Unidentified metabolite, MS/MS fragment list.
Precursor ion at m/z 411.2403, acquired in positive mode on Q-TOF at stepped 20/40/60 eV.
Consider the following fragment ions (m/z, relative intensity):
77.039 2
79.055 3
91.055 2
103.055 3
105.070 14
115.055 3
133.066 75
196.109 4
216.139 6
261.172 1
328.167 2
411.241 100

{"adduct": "[M+H]+", "neutral_mass": "410.2318", "fragments": "216.139 C14H18NO+; 196.109 C9H14N3O2+; 133.066 C9H9O+; 115.055 C9H7+; 105.070 C8H9+", "formula": "C23H30N4O3", "rdbe": "11", "smiles": "CCc1ccccc1C(=O)N1CCCC(n2ncc(N3CCC(O)CC3)cc2=O)C1"}
